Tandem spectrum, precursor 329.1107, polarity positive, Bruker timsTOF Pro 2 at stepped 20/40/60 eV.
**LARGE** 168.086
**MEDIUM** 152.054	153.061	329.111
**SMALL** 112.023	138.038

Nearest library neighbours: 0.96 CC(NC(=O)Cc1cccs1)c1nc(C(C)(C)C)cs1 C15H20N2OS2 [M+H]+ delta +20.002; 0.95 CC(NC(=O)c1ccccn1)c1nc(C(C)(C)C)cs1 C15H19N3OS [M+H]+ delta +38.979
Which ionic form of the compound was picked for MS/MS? [M+H]+
Suggest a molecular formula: C13H20N4O2S2
Structure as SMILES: S(=O)(=O)(NC(C)c1nc(C(C)(C)C)cs1)c1cnn(C)c1
Name: N-[1-(4-tert-butyl-1,3-thiazol-2-yl)ethyl]-1-methyl-1H-pyrazole-4-sulfonamide
